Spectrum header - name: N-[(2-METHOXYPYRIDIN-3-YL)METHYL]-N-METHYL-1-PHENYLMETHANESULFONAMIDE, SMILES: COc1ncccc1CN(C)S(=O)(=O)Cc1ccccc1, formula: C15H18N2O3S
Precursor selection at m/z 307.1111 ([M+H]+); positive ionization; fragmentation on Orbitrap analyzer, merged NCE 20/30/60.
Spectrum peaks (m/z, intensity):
<mass_to_charge>44.049 80.049 91.054 93.057 105.069 108.044 110.060 122.059 124.075 137.070 151.086 307.111</mass_to_charge>
<I>2 3 33 3 4 63 7 27 3 72 3 100</I>
<annotation>"C2H6N+" "C5H6N+" "C7H7+" "C6H7N+" "" "C6H6NO+" "C6H8NO+" "C7H8NO+" "C7H10NO+" "C7H9N2O+" "C8H11N2O+" "C15H19N2O3S+"</annotation>
